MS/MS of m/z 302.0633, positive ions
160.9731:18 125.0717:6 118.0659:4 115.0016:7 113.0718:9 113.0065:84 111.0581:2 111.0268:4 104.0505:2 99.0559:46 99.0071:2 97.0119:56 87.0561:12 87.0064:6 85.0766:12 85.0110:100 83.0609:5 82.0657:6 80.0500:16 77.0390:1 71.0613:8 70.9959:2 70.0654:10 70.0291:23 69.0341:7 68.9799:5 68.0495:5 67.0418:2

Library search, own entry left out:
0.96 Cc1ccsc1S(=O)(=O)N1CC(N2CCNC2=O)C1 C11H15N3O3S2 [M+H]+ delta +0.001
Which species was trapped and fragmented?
[M+H]+
Monoisotopic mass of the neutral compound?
301.0555
Formula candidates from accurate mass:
C11H13ClFN5S (-1.3 ppm), C11H15N3O3S2 (+1.8 ppm), C12H16NO4PS (+7.5 ppm); 51 CHNOPSFCl formulas within 10 ppm
Composition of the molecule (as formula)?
C11H15N3O3S2
Annotated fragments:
160.9731 C5H5O2S2+; 99.0559 C4H7N2O+; 97.0119 C5H5S+; 87.0561 C3H7N2O+; 85.0766 C4H9N2+; 85.0110 C4H5S+; 80.0500 C5H6N+; 70.0291 C3H4NO+
Q: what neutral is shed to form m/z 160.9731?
C6H11N3O
Assigned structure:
Cc1ccc(S(=O)(=O)N2CC(N3CCNC3=O)C2)s1
Instrument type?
Bruker timsTOF Pro 2
Energy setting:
60 eV
Collision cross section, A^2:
162.0
